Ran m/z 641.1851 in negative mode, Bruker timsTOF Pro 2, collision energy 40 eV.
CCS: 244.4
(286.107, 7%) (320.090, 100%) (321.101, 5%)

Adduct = [2M-H]-
Formula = C15H19N3OS2
Fragments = 320.090 C15H18N3OS2-
